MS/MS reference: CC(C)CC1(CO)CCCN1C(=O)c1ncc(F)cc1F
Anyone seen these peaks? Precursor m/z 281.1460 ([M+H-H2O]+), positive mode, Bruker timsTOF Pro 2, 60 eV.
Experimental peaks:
strong (>30%): 114.0155
medium (5-30%): 64.0183 96.0811
weak (<5%): 79.0545 80.0495 81.0574 94.0089 142.0105
